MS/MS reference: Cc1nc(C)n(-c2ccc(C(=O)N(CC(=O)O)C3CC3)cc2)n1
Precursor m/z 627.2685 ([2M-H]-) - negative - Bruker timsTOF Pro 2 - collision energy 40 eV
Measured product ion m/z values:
strong (>30%): 313.129 [C16H17N4O3-] 269.140 [C15H17N4O-]
medium (5-30%): 241.146 [C14H17N4-] 267.126 [C15H15N4O-] 214.099 [C12H12N3O-] 239.130 [C14H15N4-]
weak (<5%): 172.088 [C10H10N3-] 251.132 [C15H15N4-]
